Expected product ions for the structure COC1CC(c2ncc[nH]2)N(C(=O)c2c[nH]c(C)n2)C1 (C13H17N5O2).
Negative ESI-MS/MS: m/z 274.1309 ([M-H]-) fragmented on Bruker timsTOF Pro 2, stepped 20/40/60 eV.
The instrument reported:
124.052 (100, C5H6N3O-), 107.062 (65, C6H7N2-), 242.105 (40, C12H12N5O-), 274.131 (29, C13H16N5O2-), 81.046 (12, C4H5N2-), 134.073 (12, C7H8N3-), 117.046 (11, C7H5N2-), 106.042 (3, C5H4N3-)
